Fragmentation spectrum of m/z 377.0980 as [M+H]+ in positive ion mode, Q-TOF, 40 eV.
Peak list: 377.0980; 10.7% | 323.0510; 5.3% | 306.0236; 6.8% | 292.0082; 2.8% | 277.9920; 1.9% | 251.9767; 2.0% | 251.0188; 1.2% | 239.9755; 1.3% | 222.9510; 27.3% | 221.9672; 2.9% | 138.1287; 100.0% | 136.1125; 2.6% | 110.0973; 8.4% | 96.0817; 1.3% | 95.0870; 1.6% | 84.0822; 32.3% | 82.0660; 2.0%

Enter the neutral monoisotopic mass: 376.0899. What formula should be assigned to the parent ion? C17H22BrN4O+. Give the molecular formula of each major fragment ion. 222.9510 C8H4BrN2O+, 138.1287 C9H16N+, 84.0822 C5H10N+. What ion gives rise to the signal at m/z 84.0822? C5H10N+. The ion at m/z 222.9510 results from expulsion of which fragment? C9H18N2. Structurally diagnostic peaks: 84.0822 = tetrahydropyridinium (piperidine type). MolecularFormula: C17H21BrN4O. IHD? 9. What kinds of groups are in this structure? amide; tertiary amine; benzene ring; piperidine; pyrazole; aryl bromide. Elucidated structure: O=C(NC1CCN(CC2CC2)CC1)c1n[nH]c2ccc(Br)cc12.
